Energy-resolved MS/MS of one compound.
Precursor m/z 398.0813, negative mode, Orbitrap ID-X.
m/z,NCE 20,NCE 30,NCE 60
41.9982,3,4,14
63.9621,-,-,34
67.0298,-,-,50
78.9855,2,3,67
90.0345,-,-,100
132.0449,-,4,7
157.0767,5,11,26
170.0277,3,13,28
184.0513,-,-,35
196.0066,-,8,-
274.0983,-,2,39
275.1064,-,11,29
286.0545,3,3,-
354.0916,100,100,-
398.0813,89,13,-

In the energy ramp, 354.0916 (C18H16N3O3S-) starts as the base peak and 90.0345 (C6H4N-) ends as it.
How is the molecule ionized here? [M-H]-
Which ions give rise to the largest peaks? 354.0916 C18H16N3O3S-; 274.0983 C17H12N3O-; 170.0277 C7H8NO2S-; 157.0767 C10H9N2-; 90.0345 C6H4N-; 78.9855 CH3O2S-; 67.0298 C3H3N2-; 63.9621 O2S-
Candidate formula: C19H17N3O5S
Structure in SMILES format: CS(=O)(=O)c1cc(NC(=O)c2ccc(Cn3cccn3)cc2)cc(C(=O)O)c1
